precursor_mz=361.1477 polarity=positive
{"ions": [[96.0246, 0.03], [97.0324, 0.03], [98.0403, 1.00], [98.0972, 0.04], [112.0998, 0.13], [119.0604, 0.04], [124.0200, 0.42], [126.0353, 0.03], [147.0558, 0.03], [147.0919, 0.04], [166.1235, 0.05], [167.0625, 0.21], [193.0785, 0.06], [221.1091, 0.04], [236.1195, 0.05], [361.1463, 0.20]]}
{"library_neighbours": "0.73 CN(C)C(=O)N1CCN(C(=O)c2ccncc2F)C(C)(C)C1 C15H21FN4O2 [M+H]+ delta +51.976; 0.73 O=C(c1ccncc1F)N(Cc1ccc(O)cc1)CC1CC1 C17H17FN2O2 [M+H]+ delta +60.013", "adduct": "[M+H]+", "formula": "C18H18F2N4O2", "rdbe": "11", "smiles": "CC1C(C)N(C(=O)c2ccncc2F)CCN1C(=O)c1ccncc1F", "instrument": "Bruker timsTOF Pro 2", "collision_energy": "40 eV", "ccs": "184.0"}
